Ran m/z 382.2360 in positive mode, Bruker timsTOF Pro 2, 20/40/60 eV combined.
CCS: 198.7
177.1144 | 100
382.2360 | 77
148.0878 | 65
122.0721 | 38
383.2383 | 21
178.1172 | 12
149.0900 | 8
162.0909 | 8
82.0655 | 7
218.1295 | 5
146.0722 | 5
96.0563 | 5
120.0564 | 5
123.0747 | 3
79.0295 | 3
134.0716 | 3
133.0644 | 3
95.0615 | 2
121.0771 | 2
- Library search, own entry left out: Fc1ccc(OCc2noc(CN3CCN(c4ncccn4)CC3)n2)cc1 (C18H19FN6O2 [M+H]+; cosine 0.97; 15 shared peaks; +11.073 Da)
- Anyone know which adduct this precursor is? [M+H]+
- What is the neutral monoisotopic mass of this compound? 381.2277
- Empirical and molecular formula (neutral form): C20H27N7O
- Exercise: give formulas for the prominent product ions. 218.1295 C12H16N3O+, 177.1144 C9H13N4+, 162.0909 C10H12NO+, 148.0878 C8H10N3+, 146.0722 C8H8N3+, 122.0721 C6H8N3+, 96.0563 C4H6N3+, 82.0655 C5H8N+
- SMILES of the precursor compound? O=C(CCN1CCN(c2ncccn2)CC1)N1CCN(c2ccccn2)CC1
